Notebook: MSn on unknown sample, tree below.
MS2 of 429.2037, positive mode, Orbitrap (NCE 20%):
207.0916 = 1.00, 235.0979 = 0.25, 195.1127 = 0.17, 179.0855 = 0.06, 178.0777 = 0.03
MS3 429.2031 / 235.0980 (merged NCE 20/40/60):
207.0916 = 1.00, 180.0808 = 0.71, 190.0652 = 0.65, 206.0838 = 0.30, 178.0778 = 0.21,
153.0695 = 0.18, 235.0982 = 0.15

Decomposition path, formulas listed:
C24H25N6O2+, minus C10H14N2O2 gives C14H11N4+
{"adduct": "[M+H-H2O]+", "formula": "C24H26N6O3", "class": "Benzene and substituted derivatives / Biphenyls and derivatives", "smiles": "CCCc1nc(C(C)(C)O)c(C(=O)O)n1Cc1ccc(-c2ccccc2-c2nn[nH]n2)cc1", "name": "Olmesartan"}
